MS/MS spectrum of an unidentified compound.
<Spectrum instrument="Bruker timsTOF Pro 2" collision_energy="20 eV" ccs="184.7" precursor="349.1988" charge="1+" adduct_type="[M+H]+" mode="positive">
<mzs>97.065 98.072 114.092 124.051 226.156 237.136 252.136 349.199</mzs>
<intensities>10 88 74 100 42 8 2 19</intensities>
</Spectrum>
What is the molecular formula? C16H24N6O3. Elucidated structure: CC(C)c1noc(C(NC(=O)Nc2ccn(C)n2)C2CCOCC2)n1. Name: 3-(1-methyl-1H-pyrazol-3-yl)-1-[(oxan-4-yl)[3-(propan-2-yl)-1,2,4-oxadiazol-5-yl]methyl]urea.
